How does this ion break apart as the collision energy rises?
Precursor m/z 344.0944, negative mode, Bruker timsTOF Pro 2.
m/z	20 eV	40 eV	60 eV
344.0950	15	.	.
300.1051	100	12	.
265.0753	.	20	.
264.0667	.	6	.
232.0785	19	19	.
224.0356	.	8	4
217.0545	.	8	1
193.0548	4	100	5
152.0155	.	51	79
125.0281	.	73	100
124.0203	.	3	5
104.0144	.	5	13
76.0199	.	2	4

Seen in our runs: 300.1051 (C17H15FNO3-) tops the low-energy scan, 125.0281 (C6H4FNO-) tops the high-energy scan.
ADDUCT	[M-H]-
FRAGMENTS	300.1051 C17H15FNO3-; 232.0785 C13H11FNO2-; 193.0548 C10H8FNO2-; 152.0155 C7H3FNO2-; 125.0281 C6H4FNO-; 104.0144 C6H2NO-
FORMULA	C18H16FNO5
SMILES	c1(F)cc(NC(=O)C2(C(=O)O)CC2)ccc1Oc1ccccc1OC
